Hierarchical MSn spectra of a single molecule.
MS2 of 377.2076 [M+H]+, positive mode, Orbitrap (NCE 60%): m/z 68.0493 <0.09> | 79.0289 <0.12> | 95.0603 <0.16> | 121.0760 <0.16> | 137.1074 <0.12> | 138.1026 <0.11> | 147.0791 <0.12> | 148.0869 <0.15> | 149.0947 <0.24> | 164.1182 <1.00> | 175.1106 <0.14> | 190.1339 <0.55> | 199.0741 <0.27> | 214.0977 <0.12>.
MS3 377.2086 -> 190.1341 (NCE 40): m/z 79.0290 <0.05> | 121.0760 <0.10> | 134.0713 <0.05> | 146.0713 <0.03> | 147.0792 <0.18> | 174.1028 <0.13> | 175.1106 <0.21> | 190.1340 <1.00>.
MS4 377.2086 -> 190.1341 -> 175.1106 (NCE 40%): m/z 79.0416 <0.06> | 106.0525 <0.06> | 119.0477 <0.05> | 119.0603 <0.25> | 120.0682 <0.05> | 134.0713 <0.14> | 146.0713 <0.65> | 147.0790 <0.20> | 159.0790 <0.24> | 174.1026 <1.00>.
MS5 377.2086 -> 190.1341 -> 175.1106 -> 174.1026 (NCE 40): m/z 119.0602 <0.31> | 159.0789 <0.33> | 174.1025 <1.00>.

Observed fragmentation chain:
C21H25N6O+ -(C10H9N3O)-> C11H16N3+ -(CH3)-> C10H13N3+ -(H)-> C10H12N3+
1. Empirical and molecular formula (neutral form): C21H24N6O
2. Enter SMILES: CC(C)c1nccc(N2CCN(c3cc(=O)[nH]nc3-c3ccccc3)CC2)n1
